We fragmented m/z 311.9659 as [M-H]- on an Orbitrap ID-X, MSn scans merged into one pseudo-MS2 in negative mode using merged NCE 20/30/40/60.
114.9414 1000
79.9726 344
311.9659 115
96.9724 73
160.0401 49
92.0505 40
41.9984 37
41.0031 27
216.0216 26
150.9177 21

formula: C13H9Cl2NO2S
fragments: 160.0401 C9H6NO2-; 114.9414 C4ClS-; 79.9726 C4S-
smiles: CC(=O)c1ccc(NC(=O)c2cc(Cl)sc2Cl)cc1
